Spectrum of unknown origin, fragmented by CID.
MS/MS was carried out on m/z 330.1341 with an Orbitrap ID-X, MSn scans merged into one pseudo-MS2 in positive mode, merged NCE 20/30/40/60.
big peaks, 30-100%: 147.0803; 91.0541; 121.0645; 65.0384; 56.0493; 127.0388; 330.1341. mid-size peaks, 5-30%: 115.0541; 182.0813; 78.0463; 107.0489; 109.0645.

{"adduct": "[M+H]+", "neutral_mass": "329.1263", "precursor_ion": "C18H20NO5+", "fragments": "121.0645 C8H9O+, 91.0541 C7H7+, 65.0384 C5H5+", "diagnostic_ions": "91.0541 = benzyl/tropylium", "formula": "C18H19NO5", "rdbe": "10", "groups": "amide; methoxy; benzene ring", "smiles": "c1cccc(CC(=O)N2CC(Oc3cc(C)oc(=O)c3)C2)c1OC"}
